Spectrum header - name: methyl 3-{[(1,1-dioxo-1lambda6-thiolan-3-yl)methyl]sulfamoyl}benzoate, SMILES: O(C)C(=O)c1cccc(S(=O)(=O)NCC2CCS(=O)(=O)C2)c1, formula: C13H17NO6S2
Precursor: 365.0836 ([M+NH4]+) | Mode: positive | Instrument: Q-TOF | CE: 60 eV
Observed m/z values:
mz = 65.039, 74.014, 75.023, 77.038, 87.026, 92.026, 93.033, 103.019, 105.034, 119.013, 120.021, 135.044
abundance = 0.19, 0.13, 0.18, 0.54, 0.20, 0.23, 0.26, 0.19, 1.00, 0.17, 0.42, 0.21
annotation = C5H5+, C6H2+, C6H3+, C6H5+, C4H7S+, C6H4O+, C6H5O+, C7H3O+, C7H5O+, C7H3O2+, C7H4O2+, C8H7O2+
